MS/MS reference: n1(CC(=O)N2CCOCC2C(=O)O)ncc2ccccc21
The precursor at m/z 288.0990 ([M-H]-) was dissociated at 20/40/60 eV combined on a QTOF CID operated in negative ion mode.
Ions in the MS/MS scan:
strong (>30%): 131.0618 175.0520
medium (5-30%): 102.0363 130.0518
weak (<5%): 244.1102 288.1001
Ion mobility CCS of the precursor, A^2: 167.0
